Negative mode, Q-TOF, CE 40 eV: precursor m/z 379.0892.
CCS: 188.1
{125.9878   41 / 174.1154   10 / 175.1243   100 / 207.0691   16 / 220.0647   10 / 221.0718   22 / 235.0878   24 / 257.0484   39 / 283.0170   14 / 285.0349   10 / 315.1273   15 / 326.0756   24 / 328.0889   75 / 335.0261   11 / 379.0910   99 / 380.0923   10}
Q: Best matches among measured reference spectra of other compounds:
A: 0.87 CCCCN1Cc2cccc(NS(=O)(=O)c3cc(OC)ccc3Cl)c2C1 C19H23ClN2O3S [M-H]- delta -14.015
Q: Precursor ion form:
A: [M-H]-
Q: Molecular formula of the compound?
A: C18H21ClN2O3S
Q: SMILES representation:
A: CCCN1Cc2cccc(NS(=O)(=O)c3cc(OC)ccc3Cl)c2C1
Q: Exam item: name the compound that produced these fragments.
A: 2-chloro-5-methoxy-N-(2-propyl-2,3-dihydro-1H-isoindol-4-yl)benzene-1-sulfonamide
